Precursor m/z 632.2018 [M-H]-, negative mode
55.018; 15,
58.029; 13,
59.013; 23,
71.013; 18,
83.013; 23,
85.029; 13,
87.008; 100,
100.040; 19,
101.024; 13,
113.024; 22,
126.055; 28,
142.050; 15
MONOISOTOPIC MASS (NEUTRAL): 633.2116. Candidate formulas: C19H43N3O16S2 (+1.0 ppm), C37H38ClF2NS2 (-1.8 ppm), C23H39NO19 (-4.0 ppm); 401 CHNOPSFCl formulas within 5 ppm. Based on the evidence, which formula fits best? C23H39NO19. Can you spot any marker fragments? 113.024 = hexuronic-acid or hexose ring fragment, 59.013 = acetate or sugar cross-ring ion. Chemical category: Lipids and lipid-like molecules > Fatty Acyls. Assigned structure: CC(=O)NC1C(O)CC(OC2C(O)C(CO)OC(OC(C(O)CO)C(O)C(O)C=O)C2O)(C(=O)O)OC1C(O)C(O)CO. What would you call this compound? 3'-Sialyllactose. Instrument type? Orbitrap ID-X. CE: 60% (normalized).
